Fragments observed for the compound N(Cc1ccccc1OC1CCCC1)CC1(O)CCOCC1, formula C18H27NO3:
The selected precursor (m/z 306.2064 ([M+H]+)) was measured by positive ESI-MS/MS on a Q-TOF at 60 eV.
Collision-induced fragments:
mz,intensity
77.0400,54
79.0555,30
107.0499,100
CCS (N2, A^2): 175.3
